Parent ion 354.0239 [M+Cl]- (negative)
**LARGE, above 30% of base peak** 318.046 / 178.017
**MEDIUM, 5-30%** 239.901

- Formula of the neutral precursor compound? C15H14ClN3OS
- Which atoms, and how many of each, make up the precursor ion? C15H14Cl2N3OS-
- Peak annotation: 318.046 C15H13ClN3OS-
- Detected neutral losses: ClH (hydrogen chloride) to 318.046
- Resolved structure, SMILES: OC(CCNc1ncnc2ccc(Cl)cc12)c1ccsc1
- MS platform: Orbitrap ID-X
- Which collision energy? NCE 15/20/60 merged
